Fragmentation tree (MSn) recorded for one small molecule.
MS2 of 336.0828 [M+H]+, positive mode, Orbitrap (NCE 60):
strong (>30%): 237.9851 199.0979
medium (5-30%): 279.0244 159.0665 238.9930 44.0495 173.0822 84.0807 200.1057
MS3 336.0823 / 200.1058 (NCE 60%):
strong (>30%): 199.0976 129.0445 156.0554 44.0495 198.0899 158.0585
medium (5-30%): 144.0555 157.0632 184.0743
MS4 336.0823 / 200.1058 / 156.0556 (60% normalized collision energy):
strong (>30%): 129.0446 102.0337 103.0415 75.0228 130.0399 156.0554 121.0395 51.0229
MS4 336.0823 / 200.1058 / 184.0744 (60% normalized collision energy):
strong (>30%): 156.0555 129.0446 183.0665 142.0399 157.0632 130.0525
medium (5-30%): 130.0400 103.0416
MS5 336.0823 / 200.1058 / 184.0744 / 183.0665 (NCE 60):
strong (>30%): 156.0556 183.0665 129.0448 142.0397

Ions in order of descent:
C14H19BrN5+, minus C3H7BrN gives C11H12N4+, minus C2H6N gives C9H6N3+
C14H19BrN5+, minus C3H7BrN gives C11H12N4+, minus CH4 gives C10H8N4+, minus H gives C10H7N4+
FORMULA	C14H18BrN5
SMILES	CN1CCN(c2ncnc3c2c(Br)cn3C2CC2)CC1
